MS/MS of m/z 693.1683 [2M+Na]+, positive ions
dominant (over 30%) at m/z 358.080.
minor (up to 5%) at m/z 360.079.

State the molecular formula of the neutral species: C16H15F2N3OS
Q: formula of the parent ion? C32H30F4N6NaO2S2+
Instrument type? Bruker timsTOF Pro 2
Collision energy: stepped 20/40/60 eV
Collision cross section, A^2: 242.6
